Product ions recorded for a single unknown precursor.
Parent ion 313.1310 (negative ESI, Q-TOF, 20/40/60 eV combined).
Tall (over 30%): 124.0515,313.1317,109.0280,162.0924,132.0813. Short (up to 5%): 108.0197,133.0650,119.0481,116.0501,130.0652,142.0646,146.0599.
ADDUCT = [M-H]-
NEUTRAL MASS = 314.1379
PRECURSOR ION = C16H17N4O3-
FRAGMENTS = 162.0924 C10H12NO-, 132.0813 C9H10N-, 124.0515 C5H6N3O-, 108.0197 C4H2N3O-
FORMULA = C16H18N4O3
GROUPS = methoxy; urea; benzene ring; morpholine; pyrimidine
SMILES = COc1cc(NC(=O)N2CCOC(c3ccccc3)C2)ncn1
